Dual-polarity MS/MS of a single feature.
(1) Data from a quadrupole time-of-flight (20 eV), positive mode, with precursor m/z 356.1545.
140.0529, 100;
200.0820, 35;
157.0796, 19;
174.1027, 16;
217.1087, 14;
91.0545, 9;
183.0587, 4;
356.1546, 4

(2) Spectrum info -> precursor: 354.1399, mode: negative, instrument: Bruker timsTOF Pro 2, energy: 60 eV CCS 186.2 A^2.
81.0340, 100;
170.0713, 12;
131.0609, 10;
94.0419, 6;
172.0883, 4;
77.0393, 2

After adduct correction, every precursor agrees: 355.1472 from 356.1545 as [M+H]+; 355.1472 from 354.1399 as [M-H]-.
- From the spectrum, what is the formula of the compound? C18H21N5OS
- Top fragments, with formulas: from the [M+H]+ precursor, 217.1087 C11H13N4O+, 200.0820 C11H10N3O+, 174.1027 C10H12N3+, 157.0796 C7H13N2S+, 140.0529 C7H10NS+
- Propose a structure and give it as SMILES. CCC(C)(NC(=O)Nc1ccnn1Cc1ccccc1)c1nccs1
